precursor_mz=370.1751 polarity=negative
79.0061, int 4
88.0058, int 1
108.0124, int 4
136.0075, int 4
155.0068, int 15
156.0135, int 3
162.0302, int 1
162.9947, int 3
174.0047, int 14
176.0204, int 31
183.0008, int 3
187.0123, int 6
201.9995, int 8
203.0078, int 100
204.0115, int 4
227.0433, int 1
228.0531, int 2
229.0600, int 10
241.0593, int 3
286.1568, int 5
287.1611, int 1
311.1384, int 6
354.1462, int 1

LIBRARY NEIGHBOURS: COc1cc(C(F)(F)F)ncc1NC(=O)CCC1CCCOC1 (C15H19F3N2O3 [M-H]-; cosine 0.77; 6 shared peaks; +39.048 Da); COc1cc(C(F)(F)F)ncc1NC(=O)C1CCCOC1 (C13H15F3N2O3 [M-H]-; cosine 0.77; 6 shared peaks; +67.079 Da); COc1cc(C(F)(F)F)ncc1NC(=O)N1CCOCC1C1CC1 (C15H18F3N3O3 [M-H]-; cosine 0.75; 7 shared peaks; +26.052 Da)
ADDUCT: [M-H]-
FORMULA: C18H24F3N3O2
PRECURSOR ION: C18H23F3N3O2-
FRAGMENTS: 203.0078 C7H2F3N2O2-, 176.0204 C6H3F3N2O-, 155.0068 C6HF2N2O-
SMILES: COc1ccc(NC(=O)N2CCCC2C2CCCCC2)c(C(F)(F)F)n1
INSTRUMENT: Bruker timsTOF Pro 2
COLLISION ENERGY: 60 eV
CCS: 186.6
